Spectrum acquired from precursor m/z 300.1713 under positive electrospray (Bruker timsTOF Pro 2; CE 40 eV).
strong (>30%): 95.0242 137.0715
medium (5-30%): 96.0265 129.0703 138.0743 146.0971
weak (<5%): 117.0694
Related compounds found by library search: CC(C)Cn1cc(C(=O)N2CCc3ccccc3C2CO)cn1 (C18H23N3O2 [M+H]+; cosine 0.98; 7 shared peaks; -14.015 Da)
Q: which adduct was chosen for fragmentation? [M+H]+
Neutral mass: 299.1634
Empirical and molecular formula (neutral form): C17H21N3O2
Identify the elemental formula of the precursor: C17H22N3O2+
For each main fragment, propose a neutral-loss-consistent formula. 137.0715 C7H9N2O+, 129.0703 C10H9+, 95.0242 C4H3N2O+
Notes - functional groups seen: amide; alcohol; benzene ring; pyrazole
Inferred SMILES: CCCn1cc(C(=O)N2CCc3ccccc3C2CO)cn1
